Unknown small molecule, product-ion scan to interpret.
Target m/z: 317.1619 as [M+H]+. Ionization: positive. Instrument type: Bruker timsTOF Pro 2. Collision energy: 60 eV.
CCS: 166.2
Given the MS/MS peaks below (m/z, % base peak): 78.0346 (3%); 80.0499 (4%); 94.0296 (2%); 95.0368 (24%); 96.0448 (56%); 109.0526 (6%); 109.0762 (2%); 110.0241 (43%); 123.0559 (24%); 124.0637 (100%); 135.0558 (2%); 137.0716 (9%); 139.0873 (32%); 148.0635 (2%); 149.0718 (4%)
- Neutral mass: 316.1535
- Ion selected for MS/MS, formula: C16H21N4O3+
- For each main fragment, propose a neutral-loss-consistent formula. 124.0637 C6H8N2O+; 110.0241 C5H4NO2+; 96.0448 C5H6NO+
- Annotation, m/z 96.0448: C5H6NO+
- Neutral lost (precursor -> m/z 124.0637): C10H13N2O2
- What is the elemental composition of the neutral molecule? C16H20N4O3
- Count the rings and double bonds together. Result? 9
- Functional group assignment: amide; aniline nitrogen; pyridine; pyrrolidine
- Best-matching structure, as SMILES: Cc1cc(C(=O)N2CCC(Oc3cccnc3N(C)C)C2)no1
